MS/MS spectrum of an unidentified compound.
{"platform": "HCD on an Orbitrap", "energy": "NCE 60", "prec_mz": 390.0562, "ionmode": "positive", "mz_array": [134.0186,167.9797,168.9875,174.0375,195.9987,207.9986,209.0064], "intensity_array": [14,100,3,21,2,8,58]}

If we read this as [M+H]+, the neutral should be 390.0562 - 1.0073 = 389.0489 Da.
93 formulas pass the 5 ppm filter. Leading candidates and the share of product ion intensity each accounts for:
C19H16ClNO4S +0.2 ppm, 100%
C18H16NO5PS +0.6 ppm, 100%
C11H12ClN7O7 +0.6 ppm, 100%
Fragment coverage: C19H16ClNO4S equals C11H12ClN7O7. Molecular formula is C19H16ClNO4S (+0.2 ppm, RDBE 12).
Key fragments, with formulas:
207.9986 C10H7ClNS+, loss of C9H10O4
174.0375 C10H8NS+, loss of C9H9ClO4
Rough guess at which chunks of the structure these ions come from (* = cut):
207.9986 *Cc1nc(-c2ccccc2Cl)cs1
174.0375 *Cc1nc(-c2ccccc2*)cs1
Final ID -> Cc1cc(OCc2nc(-c3ccccc3Cl)cs2)ccc1OCC(=O)O | C19H16ClNO4S
